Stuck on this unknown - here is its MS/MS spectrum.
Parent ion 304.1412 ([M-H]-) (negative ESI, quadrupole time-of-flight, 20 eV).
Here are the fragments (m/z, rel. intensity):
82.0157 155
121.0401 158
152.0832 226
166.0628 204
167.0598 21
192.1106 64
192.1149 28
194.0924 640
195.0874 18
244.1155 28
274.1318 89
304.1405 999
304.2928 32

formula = C14H19N5O3
smiles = CCn1cc(C(=O)NC2COCC2Oc2cn[nH]c2)c(C)n1
